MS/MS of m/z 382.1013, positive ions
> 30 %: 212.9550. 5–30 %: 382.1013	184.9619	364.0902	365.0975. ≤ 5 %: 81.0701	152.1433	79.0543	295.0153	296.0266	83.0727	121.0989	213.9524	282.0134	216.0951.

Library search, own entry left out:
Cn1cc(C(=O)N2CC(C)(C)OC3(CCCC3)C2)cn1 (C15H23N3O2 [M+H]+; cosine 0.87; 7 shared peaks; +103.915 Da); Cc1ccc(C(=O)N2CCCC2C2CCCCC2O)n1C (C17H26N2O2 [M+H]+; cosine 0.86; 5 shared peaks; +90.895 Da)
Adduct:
[M+H]+
Neutral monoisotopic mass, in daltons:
381.0940
MolecularFormula:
C18H24BrNO3
Identify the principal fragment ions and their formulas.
365.0975 C18H24BrNO2+; 364.0902 C18H23BrNO2+; 212.9550 C8H6BrO2+; 152.1433 C10H18N+; 81.0701 C6H9+
Determine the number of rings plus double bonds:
7
Proposed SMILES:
O=C(O)c1ccc(CN2CCC(O)C(C3CCCC3)C2)c(Br)c1
Instrument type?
Bruker timsTOF Pro 2
Which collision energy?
40 eV
CCS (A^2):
181.1
